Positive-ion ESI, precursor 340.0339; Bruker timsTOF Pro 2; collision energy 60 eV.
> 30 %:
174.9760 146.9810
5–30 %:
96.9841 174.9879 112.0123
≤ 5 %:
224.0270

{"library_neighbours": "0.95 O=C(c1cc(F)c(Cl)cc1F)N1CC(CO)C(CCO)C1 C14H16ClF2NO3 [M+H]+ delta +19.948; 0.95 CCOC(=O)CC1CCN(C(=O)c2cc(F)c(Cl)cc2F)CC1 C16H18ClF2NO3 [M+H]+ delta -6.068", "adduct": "[M+H]+", "candidate_formulas": "C13H14N3O2PS2 (+0.3 ppm), C11H12ClF2N3O3S (+3.0 ppm), C12H11ClN5O3P (-6.4 ppm); 109 CHNOPSFCl formulas within 10 ppm", "formula": "C11H12ClF2N3O3S", "fragments": "174.9760 C7H2ClF2O+, 146.9810 C6H2ClF2+", "smiles": "NS(=O)(=O)N1CCN(C(=O)c2cc(F)c(Cl)cc2F)CC1", "name": "4-(4-chloro-2,5-difluorobenzoyl)piperazine-1-sulfonamide"}
